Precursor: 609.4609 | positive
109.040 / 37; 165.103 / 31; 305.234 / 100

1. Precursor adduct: [2M+H]+
2. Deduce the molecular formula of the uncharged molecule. C17H28N4O
3. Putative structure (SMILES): Cc1c(C(=O)N2CCN3CCCCC3C2)cnn1C(C)(C)C
4. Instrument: Bruker timsTOF Pro 2
5. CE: 20/40/60 eV combined
6. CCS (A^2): 262.2
